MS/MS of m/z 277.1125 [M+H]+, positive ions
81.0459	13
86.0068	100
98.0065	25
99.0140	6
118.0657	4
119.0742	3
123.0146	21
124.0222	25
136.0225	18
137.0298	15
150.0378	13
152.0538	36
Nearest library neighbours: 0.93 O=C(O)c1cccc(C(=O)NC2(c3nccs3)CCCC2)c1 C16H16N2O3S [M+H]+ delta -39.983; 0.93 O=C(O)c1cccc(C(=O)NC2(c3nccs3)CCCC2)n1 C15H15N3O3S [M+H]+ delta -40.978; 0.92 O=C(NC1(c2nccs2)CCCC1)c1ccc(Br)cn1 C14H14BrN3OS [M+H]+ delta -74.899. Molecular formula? C13H16N4OS. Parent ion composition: C13H17N4OS+. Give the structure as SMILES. O=C(Cn1cccn1)NC1(c2nccs2)CCCC1. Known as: 2-(1H-pyrazol-1-yl)-N-[1-(1,3-thiazol-2-yl)cyclopentyl]acetamide. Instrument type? Bruker timsTOF Pro 2. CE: 60 eV.
